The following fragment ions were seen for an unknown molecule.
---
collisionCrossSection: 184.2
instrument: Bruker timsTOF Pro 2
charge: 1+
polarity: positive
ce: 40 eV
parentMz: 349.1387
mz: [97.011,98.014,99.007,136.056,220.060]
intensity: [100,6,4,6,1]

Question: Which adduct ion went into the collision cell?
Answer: [M+H]+
Question: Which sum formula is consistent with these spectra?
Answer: C18H21FN2O2S
Question: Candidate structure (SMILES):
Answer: C1CC(NC(=O)CN(Cc2cccs2)c2ccc(F)cc2)CCO1
